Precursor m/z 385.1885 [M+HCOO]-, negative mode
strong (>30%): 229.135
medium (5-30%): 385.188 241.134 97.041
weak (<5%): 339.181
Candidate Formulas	C19H24N4O2 (+1.1 ppm), C11H29ClN8S (-6.3 ppm), C15H20N10 (+9.0 ppm), C14H22F2N8 (-9.6 ppm); 38 CHNOPSFCl formulas within 10 ppm
Formula	C19H24N4O2
Smiles	Cc1noc(CCNC(=O)NC2C3CCC2Cc2ccccc2C3)n1
Instrument	Bruker timsTOF Pro 2
Collision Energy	stepped 20/40/60 eV
Ccs	202.1
